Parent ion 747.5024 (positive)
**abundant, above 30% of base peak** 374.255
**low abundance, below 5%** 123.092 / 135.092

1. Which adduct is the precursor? [2M+H]+
2. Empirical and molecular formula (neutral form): C20H31N5O2
3. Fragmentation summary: 374.255 C20H32N5O2+
4. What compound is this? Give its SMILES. CC(=O)N1CCN(C(=O)NCc2cnc3n2CCCC3)CC12CCCCC2
5. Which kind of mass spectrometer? Bruker timsTOF Pro 2
6. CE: 40 eV
7. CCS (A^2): 260.5
